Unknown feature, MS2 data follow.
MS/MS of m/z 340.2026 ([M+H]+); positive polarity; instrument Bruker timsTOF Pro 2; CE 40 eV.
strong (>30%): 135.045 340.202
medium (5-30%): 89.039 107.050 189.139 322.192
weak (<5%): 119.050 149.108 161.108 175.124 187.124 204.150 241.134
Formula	C20H25N3O2
Groups	amide, alcohol, benzene ring, piperidine, imidazole
Smiles	C1CCn2c(cnc2C2CCCN(C(=O)c3cccc(CO)c3)C2)C1
